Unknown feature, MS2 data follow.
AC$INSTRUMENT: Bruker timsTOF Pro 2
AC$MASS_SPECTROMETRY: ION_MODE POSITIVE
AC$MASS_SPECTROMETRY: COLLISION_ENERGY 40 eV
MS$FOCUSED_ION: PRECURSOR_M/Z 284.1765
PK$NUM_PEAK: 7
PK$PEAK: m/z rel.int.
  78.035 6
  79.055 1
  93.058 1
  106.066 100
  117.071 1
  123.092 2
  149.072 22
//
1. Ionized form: [M+H]+
2. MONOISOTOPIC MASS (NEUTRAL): 283.1685
3. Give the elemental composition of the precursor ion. C17H22N3O+
4. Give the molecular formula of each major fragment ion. 149.072 C8H9N2O+, 106.066 C7H8N+, 78.035 C5H4N+
5. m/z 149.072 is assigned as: C8H9N2O+
6. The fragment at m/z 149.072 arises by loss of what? C9H13N
7. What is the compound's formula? C17H21N3O
8. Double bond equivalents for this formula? 9
9. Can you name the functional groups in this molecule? amide, primary amine, benzene ring, pyridine
10. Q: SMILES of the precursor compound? C(CNC(=O)C(C)C(N)c1ccccc1)c1ccccn1
11. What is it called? 3-amino-2-methyl-3-phenyl-N-[2-(pyridin-2-yl)ethyl]propanamide
